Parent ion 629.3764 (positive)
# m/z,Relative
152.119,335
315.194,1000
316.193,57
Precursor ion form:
[2M+H]+
Neutral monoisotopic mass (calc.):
314.1855
What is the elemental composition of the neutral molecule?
C16H22N6O
Which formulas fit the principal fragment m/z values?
315.194 C16H23N6O+, 152.119 C8H14N3+
Double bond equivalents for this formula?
9
Functional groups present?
urea; pyrazole
Structural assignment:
CC(C)(C)c1ccc(NC(=O)NC2CCc3[nH]ncc3C2)nn1
Which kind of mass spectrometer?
Bruker timsTOF Pro 2
Collision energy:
40 eV
Collision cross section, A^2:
260.8
